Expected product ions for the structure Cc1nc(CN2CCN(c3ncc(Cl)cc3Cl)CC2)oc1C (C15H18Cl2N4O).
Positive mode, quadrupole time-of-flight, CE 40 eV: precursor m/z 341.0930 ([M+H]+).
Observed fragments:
110.0604 100 C6H8NO+
188.9989 43 C7H7Cl2N2+
244.0411 39 C10H12Cl2N3+
215.0145 26 C9H9Cl2N2+
229.0173 24
109.0403 22 C5H5N2O+
CCS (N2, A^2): 181.3
